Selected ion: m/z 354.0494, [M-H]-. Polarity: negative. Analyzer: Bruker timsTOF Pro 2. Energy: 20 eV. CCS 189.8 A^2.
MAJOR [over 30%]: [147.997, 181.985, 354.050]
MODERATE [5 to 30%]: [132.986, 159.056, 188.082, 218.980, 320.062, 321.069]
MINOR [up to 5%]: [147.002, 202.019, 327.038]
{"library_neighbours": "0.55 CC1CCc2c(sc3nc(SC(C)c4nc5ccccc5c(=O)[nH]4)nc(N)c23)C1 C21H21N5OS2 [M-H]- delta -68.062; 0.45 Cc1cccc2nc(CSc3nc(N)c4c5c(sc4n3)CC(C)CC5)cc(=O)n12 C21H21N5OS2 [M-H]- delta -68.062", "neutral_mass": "355.0562", "formula": "C16H13N5OS2", "groups": "thioether; benzene ring; thiophene; pyrimidine", "smiles": "n1c(SCc2noc(-c3cccc(C)c3)n2)nc2sccc2c1N"}
